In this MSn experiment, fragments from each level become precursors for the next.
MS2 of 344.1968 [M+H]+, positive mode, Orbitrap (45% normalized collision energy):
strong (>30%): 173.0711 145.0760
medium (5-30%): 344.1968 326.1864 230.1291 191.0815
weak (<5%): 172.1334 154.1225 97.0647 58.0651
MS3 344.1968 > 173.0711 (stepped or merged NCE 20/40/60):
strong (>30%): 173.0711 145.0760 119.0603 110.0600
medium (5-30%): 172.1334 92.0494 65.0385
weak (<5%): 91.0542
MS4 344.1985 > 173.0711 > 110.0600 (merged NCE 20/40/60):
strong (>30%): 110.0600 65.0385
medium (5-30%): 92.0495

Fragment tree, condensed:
C19H26N3O3+ -(C9H17NO2)-> C10H9N2O+ -(C4HN)-> C6H8NO+
Q: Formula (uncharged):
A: C19H25N3O3
Q: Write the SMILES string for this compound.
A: Cc1cccn2cc(CC(=O)N3CC(C)OC4(CCOCC4)C3)nc12
Q: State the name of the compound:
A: 1-{2-methyl-1,9-dioxa-4-azaspiro[5.5]undecan-4-yl}-2-{8-methylimidazo[1,2-a]pyridin-2-yl}ethan-1-one
